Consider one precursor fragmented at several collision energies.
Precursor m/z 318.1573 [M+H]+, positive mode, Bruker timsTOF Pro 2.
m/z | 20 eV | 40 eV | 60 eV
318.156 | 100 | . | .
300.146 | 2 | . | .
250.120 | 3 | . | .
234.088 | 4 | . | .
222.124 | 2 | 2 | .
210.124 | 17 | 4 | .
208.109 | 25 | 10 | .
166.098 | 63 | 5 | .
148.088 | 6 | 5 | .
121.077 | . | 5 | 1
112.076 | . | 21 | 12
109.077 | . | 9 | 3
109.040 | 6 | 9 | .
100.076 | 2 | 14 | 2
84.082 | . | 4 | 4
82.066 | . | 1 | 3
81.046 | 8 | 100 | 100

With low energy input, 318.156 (C15H20N5O3+) is the prominent product ion; with high energy input, 81.046 (C4H5N2+) is.
Question: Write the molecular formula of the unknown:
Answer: C15H19N5O3
Question: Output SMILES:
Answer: c1ccn(CC(=O)N2CC(C)OC(c3nc(C4CC4)no3)C2)n1
